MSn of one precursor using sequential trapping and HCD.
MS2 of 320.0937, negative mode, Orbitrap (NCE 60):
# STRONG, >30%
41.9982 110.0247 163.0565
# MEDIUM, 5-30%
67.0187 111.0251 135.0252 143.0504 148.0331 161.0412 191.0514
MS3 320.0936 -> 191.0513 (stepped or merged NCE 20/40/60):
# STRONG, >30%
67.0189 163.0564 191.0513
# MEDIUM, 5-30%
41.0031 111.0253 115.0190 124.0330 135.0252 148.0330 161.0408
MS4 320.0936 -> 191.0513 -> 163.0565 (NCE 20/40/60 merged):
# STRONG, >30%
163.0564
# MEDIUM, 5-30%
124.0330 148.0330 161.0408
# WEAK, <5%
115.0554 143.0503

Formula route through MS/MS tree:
C16H15FNO5- -(C5H7NO3)-> C11H8FO2- -(CO)-> C10H8FO-
ADDUCT: [M-H]-
FORMULA: C16H16FNO5
SMILES: CC(CC(=O)O)NC(=O)c1ccc(COc2ccc(F)cc2)o1
